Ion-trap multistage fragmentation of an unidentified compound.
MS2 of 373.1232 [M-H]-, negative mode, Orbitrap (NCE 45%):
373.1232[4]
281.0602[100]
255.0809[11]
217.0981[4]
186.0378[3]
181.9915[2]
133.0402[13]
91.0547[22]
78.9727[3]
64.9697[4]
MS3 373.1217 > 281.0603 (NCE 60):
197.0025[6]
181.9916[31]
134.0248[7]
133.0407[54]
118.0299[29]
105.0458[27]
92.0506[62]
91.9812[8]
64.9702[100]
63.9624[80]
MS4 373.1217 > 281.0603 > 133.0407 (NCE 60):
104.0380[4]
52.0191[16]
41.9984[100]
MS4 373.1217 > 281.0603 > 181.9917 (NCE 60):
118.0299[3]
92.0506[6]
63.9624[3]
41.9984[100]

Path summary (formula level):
C19H21N2O4S- -(C7H8)-> C12H13N2O4S- -(C5H9NO)-> C7H4NO3S-
Empirical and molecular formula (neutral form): C19H22N2O4S. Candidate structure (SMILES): O=C(Cc1ccccc1)Nc1ccc(S(=O)(=O)NCC2CCCO2)cc1.
